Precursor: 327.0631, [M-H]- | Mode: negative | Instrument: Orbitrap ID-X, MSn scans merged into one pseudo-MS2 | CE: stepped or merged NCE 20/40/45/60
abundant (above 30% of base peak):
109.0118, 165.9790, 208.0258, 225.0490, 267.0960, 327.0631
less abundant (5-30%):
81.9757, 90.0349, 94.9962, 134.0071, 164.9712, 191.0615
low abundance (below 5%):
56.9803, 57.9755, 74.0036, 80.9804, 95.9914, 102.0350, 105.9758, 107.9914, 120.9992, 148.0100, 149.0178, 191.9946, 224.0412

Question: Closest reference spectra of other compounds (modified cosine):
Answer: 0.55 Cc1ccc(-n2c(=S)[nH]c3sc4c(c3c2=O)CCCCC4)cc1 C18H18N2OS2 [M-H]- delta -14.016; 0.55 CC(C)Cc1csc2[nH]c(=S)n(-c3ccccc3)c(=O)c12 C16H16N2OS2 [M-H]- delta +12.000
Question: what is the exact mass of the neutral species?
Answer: 328.0704
Question: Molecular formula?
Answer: C17H16N2OS2
Question: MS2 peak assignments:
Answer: 267.0960 C16H15N2S-; 225.0490 C13H9N2S-
Question: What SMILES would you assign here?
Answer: c12sc3nc(S)n(-c4ccccc4)c(=O)c3c1CC(C)CC2
